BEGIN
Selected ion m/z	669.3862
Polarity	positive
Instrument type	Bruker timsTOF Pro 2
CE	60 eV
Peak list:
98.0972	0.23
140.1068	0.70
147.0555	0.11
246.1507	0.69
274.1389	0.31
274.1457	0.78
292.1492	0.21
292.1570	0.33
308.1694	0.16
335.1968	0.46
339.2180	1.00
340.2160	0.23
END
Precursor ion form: [2M+H]+
Candidate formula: C18H26N2O4
Notes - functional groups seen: amide, alcohol, benzene ring, piperidine
Translate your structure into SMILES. CC1CCN(C(=O)COc2ccc(CC(=O)NCCO)cc2)CC1
